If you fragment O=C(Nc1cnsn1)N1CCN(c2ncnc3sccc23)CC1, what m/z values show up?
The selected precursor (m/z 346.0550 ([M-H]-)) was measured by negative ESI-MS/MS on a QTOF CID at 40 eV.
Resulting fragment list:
msms = [
    (99.9980,4,"C2H2N3S-"),
    (123.0020,2),
    (135.0015,2,"C6H3N2S-"),
    (150.0131,90,"C6H4N3S-"),
    (163.0208,4),
    (164.0284,7,"C7H6N3S-"),
    (176.0285,8,"C8H6N3S-"),
    (190.0312,4),
    (219.0713,100,"C10H11N4S-"),
    (287.0731,4)
]
CCS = 182.8
